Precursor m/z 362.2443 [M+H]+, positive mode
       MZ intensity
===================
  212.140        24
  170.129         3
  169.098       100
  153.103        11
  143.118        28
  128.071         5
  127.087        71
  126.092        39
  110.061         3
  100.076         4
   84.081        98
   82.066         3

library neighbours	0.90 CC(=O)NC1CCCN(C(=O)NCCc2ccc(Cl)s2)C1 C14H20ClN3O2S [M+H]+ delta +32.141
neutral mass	361.2365
formula	C20H31N3O3
name	N-[2-(3-tert-butylphenoxy)ethyl]-3-acetamidopiperidine-1-carboxamide
smiles	O=C(NCCOc1cccc(C(C)(C)C)c1)N1CCCC(NC(C)=O)C1
instrument	Bruker timsTOF Pro 2
collision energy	40 eV
ccs	195.1
